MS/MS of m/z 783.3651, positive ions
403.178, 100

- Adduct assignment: [2M+Na]+
- What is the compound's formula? C18H28N4O3S
- Total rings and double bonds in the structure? 7
- Structure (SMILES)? CN(C)c1ncccc1C(=O)N1CCCC(S(=O)(=O)NC2CCCC2)C1
- MS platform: Bruker timsTOF Pro 2
- Collision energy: 20/40/60 eV combined
- CCS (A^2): 274.3
